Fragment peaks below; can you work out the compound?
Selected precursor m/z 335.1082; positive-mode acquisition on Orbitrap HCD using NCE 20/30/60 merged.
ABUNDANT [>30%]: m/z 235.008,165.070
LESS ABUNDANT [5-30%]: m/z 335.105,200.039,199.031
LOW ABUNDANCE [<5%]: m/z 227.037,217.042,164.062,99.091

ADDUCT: [M+H]+
FORMULA: C18H20Cl2N2
SMILES: c1ccc(Cl)cc1C(c1ccccc1Cl)N1CCN(C)CC1
